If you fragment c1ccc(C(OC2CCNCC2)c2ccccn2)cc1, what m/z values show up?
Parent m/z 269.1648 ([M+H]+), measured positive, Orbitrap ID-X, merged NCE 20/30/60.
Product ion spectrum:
strong (>30%): 168.081 [C12H10N+] 167.073 [C12H9N+]
medium (5-30%): 269.165 [C17H21N2O+] 186.091 [C12H12NO+] 84.080 [C5H10N+]
weak (<5%): 56.049 [C3H6N+] 55.054 [C4H7+]
